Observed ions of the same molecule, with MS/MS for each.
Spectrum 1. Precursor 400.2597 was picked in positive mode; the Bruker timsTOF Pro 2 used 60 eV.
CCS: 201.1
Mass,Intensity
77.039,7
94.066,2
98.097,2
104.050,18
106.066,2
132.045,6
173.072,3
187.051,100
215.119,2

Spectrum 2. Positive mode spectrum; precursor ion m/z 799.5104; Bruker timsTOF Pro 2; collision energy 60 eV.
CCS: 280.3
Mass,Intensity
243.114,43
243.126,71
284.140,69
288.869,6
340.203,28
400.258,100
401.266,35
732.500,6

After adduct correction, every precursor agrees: 399.2524 from 400.2597 as [M+H]+; 399.2516 from 799.5104 as [2M+H]+.
Question: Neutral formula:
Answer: C23H33N3O3
Question: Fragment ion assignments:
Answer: from the [M+H]+ precursor, 187.051 C10H7N2O2+; 104.050 C7H6N+; 77.039 C6H5+
Question: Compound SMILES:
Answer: C(C)COC1CCCN(C(=O)c2nn(-c3ccccc3)cc2OCC(C)C)CC1
Question: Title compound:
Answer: 1-[4-(2-methylpropoxy)-1-phenyl-1H-pyrazole-3-carbonyl]-4-propoxyazepane
